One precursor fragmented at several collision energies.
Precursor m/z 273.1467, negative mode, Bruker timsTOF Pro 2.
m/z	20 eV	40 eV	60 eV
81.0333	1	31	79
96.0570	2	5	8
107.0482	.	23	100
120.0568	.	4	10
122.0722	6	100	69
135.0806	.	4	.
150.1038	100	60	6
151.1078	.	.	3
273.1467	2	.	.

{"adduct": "[M-H]-", "formula": "C13H18N6O", "smiles": "Cn1ccc(NC(=O)Nc2cc(C3CCC3)nn2C)n1", "name": "1-(3-cyclobutyl-1-methyl-1H-pyrazol-5-yl)-3-(1-methyl-1H-pyrazol-3-yl)urea"}
